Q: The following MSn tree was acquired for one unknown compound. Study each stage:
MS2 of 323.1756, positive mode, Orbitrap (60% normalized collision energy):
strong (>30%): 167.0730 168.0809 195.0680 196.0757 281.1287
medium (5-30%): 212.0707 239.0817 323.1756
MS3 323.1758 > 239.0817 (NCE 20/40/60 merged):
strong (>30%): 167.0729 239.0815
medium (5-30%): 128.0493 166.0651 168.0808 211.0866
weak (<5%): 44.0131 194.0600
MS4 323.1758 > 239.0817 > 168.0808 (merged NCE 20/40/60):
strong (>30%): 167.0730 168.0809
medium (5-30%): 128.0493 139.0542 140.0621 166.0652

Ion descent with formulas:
C20H23N2O2+ -(C6H12)-> C14H11N2O2+ -(C2HNO2)-> C12H10N+
{"adduct": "[M+H]+", "formula": "C20H22N2O2", "smiles": "CCCCCCNC(=O)c1cc(-c2ccco2)nc2ccccc12"}
